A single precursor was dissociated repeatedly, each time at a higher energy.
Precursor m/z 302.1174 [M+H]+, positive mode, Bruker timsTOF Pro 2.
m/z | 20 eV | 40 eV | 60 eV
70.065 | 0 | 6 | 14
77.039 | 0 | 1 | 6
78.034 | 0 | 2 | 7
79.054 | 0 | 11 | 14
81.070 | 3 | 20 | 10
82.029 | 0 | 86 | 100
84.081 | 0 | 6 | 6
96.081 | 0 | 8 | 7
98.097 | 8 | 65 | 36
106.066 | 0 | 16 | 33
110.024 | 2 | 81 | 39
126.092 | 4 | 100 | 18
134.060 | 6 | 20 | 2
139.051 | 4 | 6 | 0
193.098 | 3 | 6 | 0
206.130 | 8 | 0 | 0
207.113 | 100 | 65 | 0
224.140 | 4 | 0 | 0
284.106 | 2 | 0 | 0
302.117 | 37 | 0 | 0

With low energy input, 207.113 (C11H15N2O2+) is the prominent product ion; with high energy input, 82.029 (C4H4NO+) is.
For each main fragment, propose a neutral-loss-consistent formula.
207.113 C11H15N2O2+; 126.092 C7H12NO+; 110.024 C5H4NO2+; 106.066 C7H8N+; 98.097 C6H12N+; 82.029 C4H4NO+; 81.070 C6H9+; 79.054 C6H7+
Molecular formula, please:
C12H19N3O4S
2D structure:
o1nc(C)cc1C(=O)N1CCCCC1CNS(C)(=O)=O
